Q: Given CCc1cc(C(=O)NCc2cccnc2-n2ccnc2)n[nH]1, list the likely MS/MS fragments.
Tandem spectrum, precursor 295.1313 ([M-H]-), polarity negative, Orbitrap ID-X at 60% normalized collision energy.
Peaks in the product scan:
40.0188;10% 41.9981;23% 50.0031;41% 67.0296;88% 93.0453;100% 95.0610;28% 117.0453;20% 144.0561;43%
